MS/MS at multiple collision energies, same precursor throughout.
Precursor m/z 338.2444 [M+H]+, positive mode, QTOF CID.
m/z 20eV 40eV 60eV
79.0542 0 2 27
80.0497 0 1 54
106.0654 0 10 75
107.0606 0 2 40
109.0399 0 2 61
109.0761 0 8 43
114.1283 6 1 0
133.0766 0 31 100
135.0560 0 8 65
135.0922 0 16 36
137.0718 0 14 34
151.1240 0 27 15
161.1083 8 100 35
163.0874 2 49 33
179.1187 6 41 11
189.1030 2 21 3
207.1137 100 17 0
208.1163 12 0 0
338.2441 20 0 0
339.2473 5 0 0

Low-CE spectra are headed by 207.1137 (C11H15N2O2+); high-CE spectra are headed by 133.0766 (C8H9N2+).
Q: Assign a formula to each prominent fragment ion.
207.1137 C11H15N2O2+; 189.1030 C11H13N2O+; 179.1187 C10H15N2O+; 163.0874 C9H11N2O+; 161.1083 C10H13N2+; 151.1240 C9H15N2+; 137.0718 C7H9N2O+; 135.0922 C8H11N2+
Formula:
C18H31N3O3
Suggested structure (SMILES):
CCC(NC(=O)c1cn(CC)nc1C1CCOCC1)C(O)C(C)C
